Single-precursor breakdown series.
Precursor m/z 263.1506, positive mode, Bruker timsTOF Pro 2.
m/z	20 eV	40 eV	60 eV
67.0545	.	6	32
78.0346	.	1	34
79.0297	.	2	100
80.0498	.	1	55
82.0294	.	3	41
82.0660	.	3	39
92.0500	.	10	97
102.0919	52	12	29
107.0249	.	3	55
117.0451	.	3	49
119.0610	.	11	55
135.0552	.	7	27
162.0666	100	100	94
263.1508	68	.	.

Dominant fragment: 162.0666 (C8H8N3O+) at low energy, 79.0297 (C4H3N2+) at high energy.
Adduct: [M+H]+
Formula: C13H18N4O2
Smiles: O=C(Nc1ccc(C2CC2)nn1)N1CCC(CO)C1
Name: N-(6-cyclopropylpyridazin-3-yl)-3-(hydroxymethyl)pyrrolidine-1-carboxamide
